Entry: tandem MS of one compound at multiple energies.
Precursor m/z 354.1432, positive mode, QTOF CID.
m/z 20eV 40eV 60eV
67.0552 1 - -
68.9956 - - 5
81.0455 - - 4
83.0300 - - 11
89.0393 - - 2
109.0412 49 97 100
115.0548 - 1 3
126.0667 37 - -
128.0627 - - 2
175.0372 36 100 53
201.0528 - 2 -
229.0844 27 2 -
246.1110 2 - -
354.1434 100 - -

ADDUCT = [M+H]+
FRAGMENTS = 229.0844 C12H12F3O+; 175.0372 C8H6F3O+; 126.0667 C5H8N3O+
FORMULA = C17H18F3N3O2
SMILES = Cc1c[nH]nc1C(=O)NCC1(c2cccc(OC(F)(F)F)c2)CCC1
